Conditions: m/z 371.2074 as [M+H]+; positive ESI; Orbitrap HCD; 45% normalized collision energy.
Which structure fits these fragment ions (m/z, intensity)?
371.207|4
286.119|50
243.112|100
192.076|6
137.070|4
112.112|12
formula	C20H26N4O3
fragments	286.119 C15H16N3O3+; 243.112 C14H15N2O2+; 112.112 C7H14N+
smiles	c1cc(C2NC(=O)N(C)C3=C2C(=O)N(CCN2CCCCC2)C3)ccc1O
